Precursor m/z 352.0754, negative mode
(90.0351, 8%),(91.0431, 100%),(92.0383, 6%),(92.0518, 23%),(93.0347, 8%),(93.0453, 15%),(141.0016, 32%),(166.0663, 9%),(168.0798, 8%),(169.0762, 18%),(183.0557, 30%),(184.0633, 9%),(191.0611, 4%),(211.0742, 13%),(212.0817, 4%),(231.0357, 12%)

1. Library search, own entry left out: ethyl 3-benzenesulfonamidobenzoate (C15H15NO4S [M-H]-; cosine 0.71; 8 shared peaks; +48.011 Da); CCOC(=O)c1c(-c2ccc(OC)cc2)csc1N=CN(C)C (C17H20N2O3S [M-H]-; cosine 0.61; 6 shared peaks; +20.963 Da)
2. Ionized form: [M-H]-
3. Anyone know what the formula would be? C18H15N3O3S
4. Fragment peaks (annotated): 169.0762 C11H9N2-, 141.0016 C6H5O2S-, 93.0453 C5H5N2-, 92.0518 C6H6N-, 91.0431 C6H5N-
5. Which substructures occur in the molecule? amide, aniline nitrogen, sulfonamide, benzene ring, pyridine
6. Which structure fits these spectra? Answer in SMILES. S(=O)(=O)(Nc1cccc(C(=O)Nc2ccncc2)c1)c1ccccc1
7. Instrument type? Bruker timsTOF Pro 2
8. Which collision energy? 60 eV
9. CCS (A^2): 181.9
